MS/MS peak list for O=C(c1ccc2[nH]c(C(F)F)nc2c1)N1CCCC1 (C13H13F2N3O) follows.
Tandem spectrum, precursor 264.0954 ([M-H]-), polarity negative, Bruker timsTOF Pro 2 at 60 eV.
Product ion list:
Strong, over 30%: 127.030 146.028 166.035. Medium, 5 to 30%: 100.020 139.031 141.045 169.040 194.036. Weak, up to 5%: 126.022 128.039 139.017 139.029 139.034 168.018 196.052.
Collision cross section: 161.3
